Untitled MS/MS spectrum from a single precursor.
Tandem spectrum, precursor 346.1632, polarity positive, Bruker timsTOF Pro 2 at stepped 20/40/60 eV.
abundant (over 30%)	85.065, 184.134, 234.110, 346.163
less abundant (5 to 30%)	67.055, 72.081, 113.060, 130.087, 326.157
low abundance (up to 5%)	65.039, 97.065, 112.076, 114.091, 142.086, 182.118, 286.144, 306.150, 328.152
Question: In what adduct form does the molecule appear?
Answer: [M+H]+
Question: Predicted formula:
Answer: C17H22F3NO3
Question: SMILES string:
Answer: CCC(CNC(=O)C1CCOCC1)Oc1cccc(C(F)(F)F)c1
